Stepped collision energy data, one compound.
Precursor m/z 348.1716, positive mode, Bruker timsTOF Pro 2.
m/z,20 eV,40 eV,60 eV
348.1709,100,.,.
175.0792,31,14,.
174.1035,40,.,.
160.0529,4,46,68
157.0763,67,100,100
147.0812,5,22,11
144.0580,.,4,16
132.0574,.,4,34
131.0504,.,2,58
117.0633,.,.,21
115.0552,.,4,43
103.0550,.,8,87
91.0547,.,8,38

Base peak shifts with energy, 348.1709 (C21H22N3O2+) first, then 157.0763 (C10H9N2+) at the top of the ramp.
adduct	[M+H]+
fragments	174.1035 C10H12N3+, 160.0529 C8H6N3O+, 157.0763 C10H9N2+, 147.0812 C10H11O+, 144.0580 C8H6N3+, 132.0574 C7H6N3+, 131.0504 C9H7O+, 115.0552 C9H7+
formula	C21H21N3O2
smiles	COc1ccccc1C1CC1C(=O)NCc1ncc(-c2ccccc2)[nH]1
